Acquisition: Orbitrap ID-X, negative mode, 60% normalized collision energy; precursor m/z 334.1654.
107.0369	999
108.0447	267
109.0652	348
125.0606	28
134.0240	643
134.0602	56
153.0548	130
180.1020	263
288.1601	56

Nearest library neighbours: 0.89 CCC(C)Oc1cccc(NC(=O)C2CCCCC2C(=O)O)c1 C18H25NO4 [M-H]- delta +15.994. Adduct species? [M-H]-. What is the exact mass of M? 335.1733. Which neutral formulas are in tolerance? C18H25NO5 (-1.8 ppm), C14H21F4N5 (-1.9 ppm), C11H22FN7O4 (+2.8 ppm), C9H24F3N7OS (+3.5 ppm); 11 CHNOPSFCl formulas within 5 ppm. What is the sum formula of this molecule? C18H25NO5. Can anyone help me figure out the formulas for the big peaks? 134.0240 C7H4NO2-, 109.0652 C7H9O-, 107.0369 C6H5NO-. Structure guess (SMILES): CCOCCOc1cccc(NC(=O)C2CCCCC2C(=O)O)c1.
